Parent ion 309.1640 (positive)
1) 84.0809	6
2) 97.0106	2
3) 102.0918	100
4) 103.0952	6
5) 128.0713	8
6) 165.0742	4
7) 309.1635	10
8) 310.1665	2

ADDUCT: [M+H]+
CANDIDATE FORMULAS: C9H24N8S2 (+0.6 ppm), C24H20 (+0.7 ppm), C16H24N2O2S (+2.8 ppm), C13H22F2N2O4 (+6.4 ppm), C9H21FN8OS (+7.8 ppm); 26 CHNOPSFCl formulas within 10 ppm
FORMULA: C16H24N2O2S
SMILES: O=C(NCC1(c2cccs2)CCCC1)N(CCO)C1CC1
INSTRUMENT: Bruker timsTOF Pro 2
COLLISION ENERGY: 20 eV
CCS: 170.7
